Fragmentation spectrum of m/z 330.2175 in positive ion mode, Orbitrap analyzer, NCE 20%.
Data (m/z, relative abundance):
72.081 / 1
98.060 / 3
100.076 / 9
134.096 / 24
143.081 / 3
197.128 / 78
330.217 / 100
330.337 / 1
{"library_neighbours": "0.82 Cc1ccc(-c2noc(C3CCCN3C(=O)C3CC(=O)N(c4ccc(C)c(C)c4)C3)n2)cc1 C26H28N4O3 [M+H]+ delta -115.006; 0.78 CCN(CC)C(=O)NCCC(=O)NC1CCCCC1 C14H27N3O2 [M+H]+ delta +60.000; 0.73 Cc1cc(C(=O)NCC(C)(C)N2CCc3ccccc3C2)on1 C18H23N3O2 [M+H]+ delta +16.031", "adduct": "[M+H]+", "formula": "C19H27N3O2", "smiles": "CCC(CNC(=O)C1CCCC(=O)N1)N1CCc2ccccc2C1"}
